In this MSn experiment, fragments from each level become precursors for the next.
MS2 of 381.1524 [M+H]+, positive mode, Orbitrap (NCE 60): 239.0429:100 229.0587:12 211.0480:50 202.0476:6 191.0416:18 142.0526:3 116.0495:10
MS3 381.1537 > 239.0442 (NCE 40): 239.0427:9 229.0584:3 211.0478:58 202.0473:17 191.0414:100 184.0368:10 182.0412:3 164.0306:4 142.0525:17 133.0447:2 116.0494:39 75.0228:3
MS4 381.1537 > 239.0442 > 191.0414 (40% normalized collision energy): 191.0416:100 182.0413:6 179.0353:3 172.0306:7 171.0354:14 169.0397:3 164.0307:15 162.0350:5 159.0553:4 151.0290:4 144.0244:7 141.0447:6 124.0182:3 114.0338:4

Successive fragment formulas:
C18H20F3N4O2+ -(C7H14N2O)-> C11H6F3N2O+ -(CHFO)-> C10H5F2N2+
FORMULA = C18H19F3N4O2
SMILES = CNC(=O)C1(NC(=O)c2cccc(-n3nccc3C(F)(F)F)c2)CCCC1
